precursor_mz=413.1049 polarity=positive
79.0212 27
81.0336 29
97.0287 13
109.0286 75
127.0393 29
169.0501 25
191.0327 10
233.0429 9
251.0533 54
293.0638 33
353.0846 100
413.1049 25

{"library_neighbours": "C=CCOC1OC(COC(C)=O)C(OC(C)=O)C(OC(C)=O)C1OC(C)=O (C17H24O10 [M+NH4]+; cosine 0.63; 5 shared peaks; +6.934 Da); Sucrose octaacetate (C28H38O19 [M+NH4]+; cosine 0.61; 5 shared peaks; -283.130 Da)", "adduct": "[M+Na]+", "formula": "C16H22O11", "precursor_ion": "C16H22NaO11+", "fragments": "353.0846 C14H18NaO9+; 251.0533 C10H12NaO6+; 109.0286 C6H5O2+", "np_class": "Carbohydrates; Saccharides; Disaccharides", "smiles": "CC(=O)OCC1OC(OC(C)=O)C(OC(C)=O)C(OC(C)=O)C1OC(C)=O", "name": "beta-D-Glucose pentaacetate", "instrument": "Orbitrap ID-X", "collision_energy": "merged NCE 20/30/60"}
